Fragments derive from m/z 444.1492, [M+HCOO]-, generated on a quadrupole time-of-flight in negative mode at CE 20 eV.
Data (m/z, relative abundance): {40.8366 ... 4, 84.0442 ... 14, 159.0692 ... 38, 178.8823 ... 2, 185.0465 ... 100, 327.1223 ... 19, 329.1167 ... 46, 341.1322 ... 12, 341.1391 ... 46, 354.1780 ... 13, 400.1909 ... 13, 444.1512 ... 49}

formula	C20H19F2N5O2
smiles	n1nc2n(C)c(=O)c3ccccc3n2c1CNC(C)c1cccc(OC(F)F)c1
